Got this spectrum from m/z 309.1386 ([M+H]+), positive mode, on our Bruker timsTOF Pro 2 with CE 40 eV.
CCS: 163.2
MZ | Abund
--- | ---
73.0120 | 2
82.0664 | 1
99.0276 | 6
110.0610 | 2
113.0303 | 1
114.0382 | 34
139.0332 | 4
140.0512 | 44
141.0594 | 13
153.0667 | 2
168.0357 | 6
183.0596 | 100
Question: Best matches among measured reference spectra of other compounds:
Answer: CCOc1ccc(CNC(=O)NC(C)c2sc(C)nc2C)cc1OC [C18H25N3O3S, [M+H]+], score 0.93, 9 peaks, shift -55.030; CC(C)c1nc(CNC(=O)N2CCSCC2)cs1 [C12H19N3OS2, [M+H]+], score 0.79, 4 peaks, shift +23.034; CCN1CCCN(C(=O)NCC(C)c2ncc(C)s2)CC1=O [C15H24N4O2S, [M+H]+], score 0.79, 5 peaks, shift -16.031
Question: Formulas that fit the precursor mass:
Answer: C14H20N4O2S (+2.0 ppm), C9H20F4N4OS (+6.3 ppm), C13H24O6S (+6.4 ppm); 35 CHNOPSFCl formulas within 10 ppm
Question: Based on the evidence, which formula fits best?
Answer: C14H20N4O2S
Question: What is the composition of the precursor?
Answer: C14H21N4O2S+
Question: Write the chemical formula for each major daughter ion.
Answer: 183.0596 C8H11N2OS+, 168.0357 C7H8N2OS+, 114.0382 C5H8NS+
Question: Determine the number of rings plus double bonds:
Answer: 7
Question: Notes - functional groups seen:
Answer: urea; thiazole
Question: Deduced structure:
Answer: Cc1nc(C)c(C(C)NC(=O)NCc2c(C)noc2C)s1
